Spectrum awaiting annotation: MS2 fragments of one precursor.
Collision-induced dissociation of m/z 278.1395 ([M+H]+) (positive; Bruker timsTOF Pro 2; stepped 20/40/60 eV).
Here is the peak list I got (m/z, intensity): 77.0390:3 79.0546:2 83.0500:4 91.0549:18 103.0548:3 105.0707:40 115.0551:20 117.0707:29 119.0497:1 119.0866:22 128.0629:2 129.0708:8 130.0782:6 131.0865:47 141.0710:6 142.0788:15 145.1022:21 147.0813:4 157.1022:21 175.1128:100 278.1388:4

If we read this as [M+H]+, the neutral should be 278.1395 - 1.0073 = 277.1322 Da.
formula_candidates=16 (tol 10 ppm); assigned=C15H19NO4; error=+2.9 ppm; rdbe=7
Breaking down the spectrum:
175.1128 C12H15O+, loss of C3H5NO3
131.0865 C10H11+, loss of C5H9NO4
119.0866 C9H11+, loss of C6H9NO4
117.0707 C9H9+, loss of C6H11NO4
105.0707 C8H9+, loss of C7H11NO4
Possible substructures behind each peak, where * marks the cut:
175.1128 *C1(c2ccccc2C)CCOCC1
Hence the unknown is Cc1ccccc1C1(C(=O)NCC(=O)O)CCOCC1, corresponding to C15H19NO4.
